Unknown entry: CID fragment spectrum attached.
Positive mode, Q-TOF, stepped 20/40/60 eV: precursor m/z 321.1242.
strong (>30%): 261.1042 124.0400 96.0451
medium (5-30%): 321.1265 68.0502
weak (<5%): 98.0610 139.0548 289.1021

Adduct [M+H]+ -> M = 321.1242 - 1.0073 = 320.1169 Da
formula_candidates=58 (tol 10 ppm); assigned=C16H17FN2O4; error=-1.0 ppm; rdbe=9
The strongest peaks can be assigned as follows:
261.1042 C14H14FN2O2+, loss of C2H4O2
68.0502 C4H6N+, loss of C12H12FNO4
Substructure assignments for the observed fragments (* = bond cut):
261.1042 *C(Cc1ccc(F)cc1)NC(=O)c1oc(C)nc1C
Compound: COC(=O)C(Cc1ccc(F)cc1)NC(=O)c1oc(C)nc1C; Formula: C16H17FN2O4
